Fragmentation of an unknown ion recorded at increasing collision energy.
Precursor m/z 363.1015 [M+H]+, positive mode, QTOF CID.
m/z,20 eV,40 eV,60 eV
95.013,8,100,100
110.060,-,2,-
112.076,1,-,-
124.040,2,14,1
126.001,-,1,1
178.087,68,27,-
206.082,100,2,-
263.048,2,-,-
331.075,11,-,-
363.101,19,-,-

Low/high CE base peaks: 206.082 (C11H12NO3+) / 95.013 (C5H3O2+).
{"fragments": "331.075 C16H15N2O4S+, 206.082 C11H12NO3+, 178.087 C10H12NO2+, 124.040 C6H6NO2+, 95.013 C5H3O2+", "formula": "C17H18N2O5S", "smiles": "O=C(c1ccco1)N1CCC(C(=O)Nc2ccsc2C(=O)OC)CC1"}
